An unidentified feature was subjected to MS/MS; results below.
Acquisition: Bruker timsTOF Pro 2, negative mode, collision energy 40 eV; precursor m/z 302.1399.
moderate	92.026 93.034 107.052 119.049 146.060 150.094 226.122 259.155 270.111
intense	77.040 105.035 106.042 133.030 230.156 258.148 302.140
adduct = [M-H]-
formula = C17H21NO4
smiles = COc1ccccc1C(=O)N1CCC(C(=O)O)C2CCCC21
